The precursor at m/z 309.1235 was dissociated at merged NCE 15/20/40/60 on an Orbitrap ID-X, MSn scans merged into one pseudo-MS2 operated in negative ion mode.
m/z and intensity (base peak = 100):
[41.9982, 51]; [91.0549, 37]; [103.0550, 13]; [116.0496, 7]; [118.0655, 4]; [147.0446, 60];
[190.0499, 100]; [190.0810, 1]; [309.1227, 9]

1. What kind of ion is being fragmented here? [M-H]-
2. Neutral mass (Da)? 310.1317
3. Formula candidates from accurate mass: C13H27ClN2S2 (+1.2 ppm), C18H18N2O3 (-3.1 ppm), C9H20FN6O3P (-3.5 ppm), C12H23ClN2O5 (+4.0 ppm), C16H17F3N2O (+4.8 ppm); 21 CHNOPSFCl formulas within 5 ppm
4. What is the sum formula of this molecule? C18H18N2O3
5. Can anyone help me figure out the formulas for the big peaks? 190.0499 C10H8NO3-; 147.0446 C9H7O2-; 118.0655 C8H8N-; 116.0496 C8H6N-; 103.0550 C8H7-; 91.0549 C7H7-; 41.9982 CNO-
6. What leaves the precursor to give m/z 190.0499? C8H9N
7. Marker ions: 41.9982 = cyanate
8. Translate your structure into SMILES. O=C(O)C(Cc1ccccc1)NC(=O)N1CCc2ccccc21
